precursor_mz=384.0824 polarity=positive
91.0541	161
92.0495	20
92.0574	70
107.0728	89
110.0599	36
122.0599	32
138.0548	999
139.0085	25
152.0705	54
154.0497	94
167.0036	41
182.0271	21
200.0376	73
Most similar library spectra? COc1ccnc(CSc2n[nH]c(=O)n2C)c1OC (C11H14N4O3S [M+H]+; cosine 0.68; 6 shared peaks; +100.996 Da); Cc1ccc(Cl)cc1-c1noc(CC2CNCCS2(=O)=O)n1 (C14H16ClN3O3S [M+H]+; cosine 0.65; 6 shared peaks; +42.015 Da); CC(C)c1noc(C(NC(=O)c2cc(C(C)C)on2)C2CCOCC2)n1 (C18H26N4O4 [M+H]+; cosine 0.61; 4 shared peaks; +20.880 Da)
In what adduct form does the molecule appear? [M+H]+
Mass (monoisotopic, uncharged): 383.0751
Molecular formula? C16H15F2N3O4S
Fragment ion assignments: 200.0376 C8H10NO3S+, 167.0036 C7H5NO2S+, 152.0705 C8H10NO2+, 138.0548 C7H8NO2+, 107.0728 C7H9N+
Chemical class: Sulfinylbenzimidazoles
SMILES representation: COc1ccnc(C[S+]([O-])c2nc3ccc(OC(F)F)cc3[nH]2)c1OC
What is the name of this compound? pantoprazole
Which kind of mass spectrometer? Orbitrap ID-X
Collision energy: 60% (normalized)
